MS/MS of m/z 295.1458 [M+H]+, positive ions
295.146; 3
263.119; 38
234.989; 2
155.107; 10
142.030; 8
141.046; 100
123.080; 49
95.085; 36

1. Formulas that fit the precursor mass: C8H19FN8OS (-0.5 ppm), C17H23ClO2 (-0.5 ppm), C15H19FN2O3 (+1.9 ppm), C12H24Cl2N4 (+2.5 ppm), C10H20ClFN6O (+4.8 ppm); 12 CHNOPSFCl formulas within 5 ppm
2. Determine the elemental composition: C15H19FN2O3
3. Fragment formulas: 263.119 C14H16FN2O2+; 155.107 C9H15O2+; 141.046 C6H6FN2O+; 123.080 C8H11O+; 95.085 C7H11+
4. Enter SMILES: COC(=O)C1CCCCC1(C)NC(=O)c1ccc(F)cn1
5. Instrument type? Orbitrap ID-X
6. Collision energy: NCE 20
